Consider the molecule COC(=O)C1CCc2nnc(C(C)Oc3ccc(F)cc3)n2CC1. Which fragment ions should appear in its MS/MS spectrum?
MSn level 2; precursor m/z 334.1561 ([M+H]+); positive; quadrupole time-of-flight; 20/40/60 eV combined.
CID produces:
mass	rel_int	Annotation
122.072	8
136.087	56	C7H10N3+
137.095	40
162.103	10
164.119	39
222.125	23
223.133	100
334.157	69	C17H21FN3O3+
CCS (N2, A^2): 178.3
